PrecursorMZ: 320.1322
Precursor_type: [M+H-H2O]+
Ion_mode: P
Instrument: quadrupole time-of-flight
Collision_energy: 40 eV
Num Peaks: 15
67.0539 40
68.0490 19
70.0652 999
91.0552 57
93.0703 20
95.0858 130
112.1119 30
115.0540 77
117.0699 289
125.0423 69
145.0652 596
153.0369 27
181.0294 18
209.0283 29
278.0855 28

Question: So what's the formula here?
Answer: C17H23NO4S
Question: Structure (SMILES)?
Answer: O=C(C1Cc2cc(C)ccc2S1(=O)=O)N1CCCC1CC(C)O
Question: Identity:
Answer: 2-[2-(2-hydroxypropyl)pyrrolidine-1-carbonyl]-5-methyl-2,3-dihydro-1lambda6-benzothiophene-1,1-dione
